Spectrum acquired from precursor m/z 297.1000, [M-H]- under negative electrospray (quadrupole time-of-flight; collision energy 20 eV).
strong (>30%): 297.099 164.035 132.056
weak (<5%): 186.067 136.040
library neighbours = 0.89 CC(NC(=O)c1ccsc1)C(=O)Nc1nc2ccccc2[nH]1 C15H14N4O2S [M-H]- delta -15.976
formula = C15H14N4O3
fragments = 164.035 C8H6NO3-; 132.056 C7H6N3-
smiles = CC(NC(=O)c1ccoc1)C(=O)Nc1nc2ccccc2[nH]1
